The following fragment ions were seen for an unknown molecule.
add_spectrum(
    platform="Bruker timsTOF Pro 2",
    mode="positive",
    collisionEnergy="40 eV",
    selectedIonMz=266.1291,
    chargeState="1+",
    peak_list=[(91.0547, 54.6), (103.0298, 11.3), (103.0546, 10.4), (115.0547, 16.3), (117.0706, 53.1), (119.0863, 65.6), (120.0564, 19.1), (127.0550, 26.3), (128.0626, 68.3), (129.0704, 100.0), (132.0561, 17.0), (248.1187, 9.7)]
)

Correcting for [M+H]+, the parent compound comes out at 266.1291 - 1.0073 = 265.1218 Da.
12 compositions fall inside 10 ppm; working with C16H15N3O (+1.2 ppm; RDBE 11).
How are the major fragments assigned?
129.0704 C10H9+, loss of C6H7N3O
128.0626 C10H8+, loss of C6H8N3O
127.0550 C10H7+, loss of C6H9N3O
120.0564 C6H6N3+, loss of C10H10O
119.0863 C9H11+, loss of C7H5N3O
117.0706 C9H9+, loss of C7H7N3O
91.0547 C7H7+, loss of C9H9N3O; benzyl/tropylium
Which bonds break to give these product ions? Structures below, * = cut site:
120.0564 *N(*)c1cccc(C#N)n1
91.0547 *Cc1ccccc1*
Confirmed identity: 6-[1-(hydroxymethyl)-1,2,3,4-tetrahydroisoquinolin-2-yl]pyridine-2-carbonitrile, C16H15N3O, c1ccc2c(c1)C(CO)N(c1cccc(C#N)n1)CC2
